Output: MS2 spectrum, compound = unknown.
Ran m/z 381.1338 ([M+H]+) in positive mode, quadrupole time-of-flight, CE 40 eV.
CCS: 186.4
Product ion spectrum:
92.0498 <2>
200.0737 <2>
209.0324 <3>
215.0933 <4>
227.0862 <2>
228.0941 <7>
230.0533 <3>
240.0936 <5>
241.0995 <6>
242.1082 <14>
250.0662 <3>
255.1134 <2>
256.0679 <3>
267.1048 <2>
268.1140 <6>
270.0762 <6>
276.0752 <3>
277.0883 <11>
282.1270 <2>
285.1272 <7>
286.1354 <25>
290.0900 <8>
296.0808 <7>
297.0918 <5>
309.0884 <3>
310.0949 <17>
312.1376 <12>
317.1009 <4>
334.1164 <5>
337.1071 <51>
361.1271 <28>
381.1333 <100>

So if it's [M+H]+, the molecule itself is 381.1338 - 1.0073 = 380.1265 Da.
Candidates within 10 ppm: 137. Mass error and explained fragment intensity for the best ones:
C18H16F4N4O +1.3 ppm, 95%
C11H24F3N4O3PS +1.7 ppm, 92%
C15H18ClFN8O -2.9 ppm, 90%
Result: C18H16F4N4O (+1.3 ppm, RDBE 11). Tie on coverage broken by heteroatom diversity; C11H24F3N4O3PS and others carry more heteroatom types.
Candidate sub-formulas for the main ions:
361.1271 C18H16F3N4O+, loss of hydrogen fluoride (FH)
337.1071 C16H13F4N4+, loss of C2H4O
317.1009 C16H12F3N4+, loss of C2H5FO
312.1376 C17H17FN4O+, loss of CF3
296.0808 C14H10F4N3+, loss of C4H7NO
277.0883 C16H10FN4+, loss of C2H7F3O
215.0933 C11H11N4O+, loss of C7H6F4
Compound: Cc1cc(N2CCOCC2)n2nc(C(F)(F)F)c(-c3ccc(F)cc3)c2n1; Formula: C18H16F4N4O
